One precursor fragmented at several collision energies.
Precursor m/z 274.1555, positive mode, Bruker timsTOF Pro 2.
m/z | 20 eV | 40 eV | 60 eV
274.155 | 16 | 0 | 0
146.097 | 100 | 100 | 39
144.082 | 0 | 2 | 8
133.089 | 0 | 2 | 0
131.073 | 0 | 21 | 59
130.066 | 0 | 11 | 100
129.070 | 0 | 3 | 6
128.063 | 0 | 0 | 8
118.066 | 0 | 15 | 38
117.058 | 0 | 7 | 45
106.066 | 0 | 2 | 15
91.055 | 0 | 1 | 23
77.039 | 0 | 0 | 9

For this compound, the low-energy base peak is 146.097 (C10H12N+) and the high-energy base peak is 130.066 (C9H8N+).
{"adduct": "[M+H]+", "formula": "C15H19N3O2", "smiles": "CC1CN(CC(=O)N2CCNC(=O)C2)c2ccccc21"}
